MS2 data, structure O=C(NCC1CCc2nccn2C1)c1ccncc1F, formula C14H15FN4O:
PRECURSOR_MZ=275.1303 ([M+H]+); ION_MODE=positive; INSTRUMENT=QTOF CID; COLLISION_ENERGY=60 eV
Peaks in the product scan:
76.0188 241
81.0452 499 C4H5N2+
82.0530 333 C4H6N2+
95.0610 177
96.0248 999 C5H3FN+
106.0530 192 C6H6N2+
107.0608 210 C6H7N2+
119.0609 643 C7H7N2+
120.0683 253 C7H8N2+
121.0765 998 C7H9N2+
124.0197 855 C6H3FNO+
133.0765 180 C8H9N2+
